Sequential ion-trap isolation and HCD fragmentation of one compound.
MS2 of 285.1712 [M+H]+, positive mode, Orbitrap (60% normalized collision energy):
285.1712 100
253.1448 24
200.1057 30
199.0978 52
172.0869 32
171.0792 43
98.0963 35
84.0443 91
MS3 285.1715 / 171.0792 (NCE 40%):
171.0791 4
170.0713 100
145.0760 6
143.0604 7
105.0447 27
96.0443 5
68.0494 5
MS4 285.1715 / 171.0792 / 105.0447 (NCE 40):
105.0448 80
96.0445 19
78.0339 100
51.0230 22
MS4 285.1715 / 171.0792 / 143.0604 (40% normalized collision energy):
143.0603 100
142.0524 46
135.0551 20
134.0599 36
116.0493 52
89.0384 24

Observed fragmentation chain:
C16H21N4O+, minus C6H12NO gives C10H9N3+, minus C4H4N gives C6H5N2+
C16H21N4O+, minus C6H12NO gives C10H9N3+, minus CH2N gives C9H7N2+
1. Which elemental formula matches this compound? C16H20N4O
2. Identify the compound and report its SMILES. Cc1cc(N2CCC(CO)CC2)nc(-c2cccnc2)n1
